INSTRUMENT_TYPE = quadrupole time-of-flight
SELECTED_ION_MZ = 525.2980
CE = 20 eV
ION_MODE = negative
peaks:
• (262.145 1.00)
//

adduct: [2M-H]-
formula: C15H21NO3
precursor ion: C30H41N2O6-
fragments: 262.145 C15H20NO3-
